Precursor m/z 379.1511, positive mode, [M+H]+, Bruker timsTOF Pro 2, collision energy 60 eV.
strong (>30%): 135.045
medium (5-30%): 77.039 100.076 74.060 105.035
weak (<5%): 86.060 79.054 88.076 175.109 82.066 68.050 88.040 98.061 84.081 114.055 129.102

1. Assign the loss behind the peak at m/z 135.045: C10H16N2O5
2. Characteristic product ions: 135.045 = methylenedioxybenzyl or methoxybenzoyl; 100.076 = methylene-morpholinium; 77.039 = phenyl
3. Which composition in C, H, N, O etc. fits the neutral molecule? C18H22N2O7
4. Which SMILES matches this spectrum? CC(=O)N(CC(=O)O)CC1CN(C(=O)Cc2ccc3c(c2)OCO3)CCO1
